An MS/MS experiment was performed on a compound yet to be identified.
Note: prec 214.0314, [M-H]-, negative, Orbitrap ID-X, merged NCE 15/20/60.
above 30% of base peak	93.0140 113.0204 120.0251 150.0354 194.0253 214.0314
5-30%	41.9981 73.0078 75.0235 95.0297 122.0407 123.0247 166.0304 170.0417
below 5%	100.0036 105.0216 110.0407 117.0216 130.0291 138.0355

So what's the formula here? C9H7F2NO3. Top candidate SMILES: Fc1cc(F)ccc1C(=O)NCC(=O)O.
